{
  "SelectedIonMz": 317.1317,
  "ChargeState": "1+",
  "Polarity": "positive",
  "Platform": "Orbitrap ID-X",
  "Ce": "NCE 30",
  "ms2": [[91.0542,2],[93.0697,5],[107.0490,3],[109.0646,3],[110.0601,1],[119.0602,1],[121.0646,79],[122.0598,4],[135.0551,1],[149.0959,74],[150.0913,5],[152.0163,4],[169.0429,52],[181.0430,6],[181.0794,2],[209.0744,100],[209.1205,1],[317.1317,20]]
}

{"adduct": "[M+H]+", "candidate_formulas": "C17H20N2O2S (-0.4 ppm), C14H24ClF3S (+1.5 ppm), C17H17F5 (-2.0 ppm), C19H21ClO2 (+4.5 ppm), C10H17FN8OS (+4.5 ppm); 25 CHNOPSFCl formulas within 5 ppm", "formula": "C17H20N2O2S", "smiles": "Cc1ccc(OCCCSc2nc(=O)c3c([nH]2)CCC3)cc1"}
